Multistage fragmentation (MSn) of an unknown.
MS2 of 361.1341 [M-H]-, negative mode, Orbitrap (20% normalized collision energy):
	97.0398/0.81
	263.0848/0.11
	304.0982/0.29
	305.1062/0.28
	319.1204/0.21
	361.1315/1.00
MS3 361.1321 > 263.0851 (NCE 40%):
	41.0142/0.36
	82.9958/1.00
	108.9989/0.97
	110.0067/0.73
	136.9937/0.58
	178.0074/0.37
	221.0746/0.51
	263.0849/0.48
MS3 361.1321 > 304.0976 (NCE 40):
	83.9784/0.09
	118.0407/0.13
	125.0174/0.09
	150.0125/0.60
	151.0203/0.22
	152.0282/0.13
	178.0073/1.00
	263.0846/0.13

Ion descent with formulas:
C17H21N4O3S- -(C4H6N2O)-> C13H15N2O2S-
{"formula": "C17H22N4O3S", "smiles": "CCc1nnc(-c2cc(NC(=O)C3CCN(C(C)=O)CC3)c(C)s2)o1", "name": "1-ACETYL-N-[5-(5-ETHYL-1,3,4-OXADIAZOL-2-YL)-2-METHYLTHIOPHEN-3-YL]PIPERIDINE-4-CARBOXAMIDE"}
